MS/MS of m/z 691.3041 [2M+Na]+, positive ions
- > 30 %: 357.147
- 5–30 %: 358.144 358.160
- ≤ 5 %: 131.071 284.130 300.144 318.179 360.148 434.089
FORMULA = C15H22N6OS
SMILES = CCN1CCN(C(=O)NCc2cscn2)CC1c1nccn1C
INSTRUMENT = Bruker timsTOF Pro 2
COLLISION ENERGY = 20 eV
